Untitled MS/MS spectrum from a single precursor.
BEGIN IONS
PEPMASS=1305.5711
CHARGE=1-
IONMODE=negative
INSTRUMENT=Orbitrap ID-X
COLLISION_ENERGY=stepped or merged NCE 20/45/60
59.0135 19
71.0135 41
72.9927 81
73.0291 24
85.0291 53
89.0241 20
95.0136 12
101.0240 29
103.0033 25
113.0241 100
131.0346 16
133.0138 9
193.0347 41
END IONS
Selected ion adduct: [M-H]-. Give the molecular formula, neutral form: C61H94O30. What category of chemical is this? Prenol lipids / Terpene glycosides. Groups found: carboxylic acid, ester, alcohol, glycoside. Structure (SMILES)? CC(=O)OC1C(C)OC(OC(=O)C23CCC(C)(C)CC2C2=CCC4C5(C)CC(O)C(OC6OC(C(=O)O)C(O)C(O)C6O)C(C)(C(=O)O)C5CCC4(C)C2(C)CC3)C(OC2OC(C)C(O)C(OC3OC(CO)C(O)C(O)C3O)C2O)C1OC1OCC(O)(CO)C1O. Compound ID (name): Herniariasaponin 7.
